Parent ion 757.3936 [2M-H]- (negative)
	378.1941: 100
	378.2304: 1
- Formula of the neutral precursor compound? C21H25N5O2
- What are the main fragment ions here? 378.1941 C21H24N5O2-
- Instrument: Bruker timsTOF Pro 2
- Which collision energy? 40 eV
- CCS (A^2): 292.2
